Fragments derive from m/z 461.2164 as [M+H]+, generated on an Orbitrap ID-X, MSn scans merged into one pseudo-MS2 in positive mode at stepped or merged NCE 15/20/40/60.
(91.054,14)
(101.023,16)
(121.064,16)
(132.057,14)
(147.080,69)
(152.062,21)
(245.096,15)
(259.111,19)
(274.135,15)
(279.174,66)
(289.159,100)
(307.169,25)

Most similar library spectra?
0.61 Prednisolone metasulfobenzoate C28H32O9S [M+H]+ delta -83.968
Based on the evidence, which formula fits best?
C25H32O8
Parent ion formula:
C25H33O8+
MS2 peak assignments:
289.159 C21H21O+; 279.174 C20H23O+; 147.080 C10H11O+
State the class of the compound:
Lipids and lipid-like molecules > Steroids and steroid derivatives > Pregnane steroids
Which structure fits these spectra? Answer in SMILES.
CC12C=CC(=O)C=C1CCC1C2C(O)CC2(C)C1CCC2(O)C(=O)COC(=O)CCC(=O)O
Give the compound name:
Prednisolone hemisuccinate
